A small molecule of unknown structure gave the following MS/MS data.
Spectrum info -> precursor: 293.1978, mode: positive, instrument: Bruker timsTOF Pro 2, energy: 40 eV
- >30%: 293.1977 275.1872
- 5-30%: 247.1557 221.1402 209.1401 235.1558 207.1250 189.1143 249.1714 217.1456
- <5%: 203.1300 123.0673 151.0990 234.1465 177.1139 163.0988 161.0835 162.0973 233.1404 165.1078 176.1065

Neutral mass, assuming [M+H]+: 293.1978 - 1.0073 = 292.1905 Da.
Entry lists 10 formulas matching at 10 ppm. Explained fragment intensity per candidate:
C15H24N4O2 +2.0 ppm, 97%
C13H29N2O3P -3.6 ppm, 96%
C14H29ClN2O2 -4.2 ppm, 95%
C14H28O6 +6.6 ppm, 90%
C8H21FN10O +7.3 ppm, 100%
Fragment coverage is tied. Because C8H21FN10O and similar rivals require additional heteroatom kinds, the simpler C15H24N4O2 is chosen (+2.0 ppm; RDBE 6).
Sub-formulas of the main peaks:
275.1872 C15H23N4O+, loss of water (H2O)
247.1557 C13H19N4O+, loss of C2H6O
235.1558 C12H19N4O+, loss of C3H6O
221.1402 C11H17N4O+, loss of C4H8O
209.1401 C10H17N4O+, loss of C5H8O
Pieces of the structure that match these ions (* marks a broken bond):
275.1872 *CC1CCCN1c1cc(N2CCCOC(C)C2)ncn1
It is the C15H24N4O2 compound drawn as CC1CN(c2cc(N3CCCC3CO)ncn2)CCCO1.
